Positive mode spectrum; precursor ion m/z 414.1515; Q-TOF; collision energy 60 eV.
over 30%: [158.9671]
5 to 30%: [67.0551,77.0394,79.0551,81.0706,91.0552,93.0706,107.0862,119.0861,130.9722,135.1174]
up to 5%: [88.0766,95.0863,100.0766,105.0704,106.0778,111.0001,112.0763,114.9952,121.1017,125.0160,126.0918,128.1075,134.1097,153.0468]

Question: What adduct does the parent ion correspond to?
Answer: [M+H]+
Question: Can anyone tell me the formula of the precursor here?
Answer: C20H29ClNO4S+
Question: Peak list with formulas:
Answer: 158.9671 C6H4ClOS+, 135.1174 C10H15+, 130.9722 C5H4ClS+, 107.0862 C8H11+, 93.0706 C7H9+, 91.0552 C7H7+, 79.0551 C6H7+, 77.0394 C6H5+
Question: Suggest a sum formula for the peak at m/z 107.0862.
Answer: C8H11+
Question: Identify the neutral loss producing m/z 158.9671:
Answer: C14H25NO3
Question: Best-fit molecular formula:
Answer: C20H28ClNO4S
Question: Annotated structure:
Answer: C1CCCC2(C1)CCC(CNC(=O)C(C)(C)S(=O)(=O)c1ccc(Cl)cc1)O2
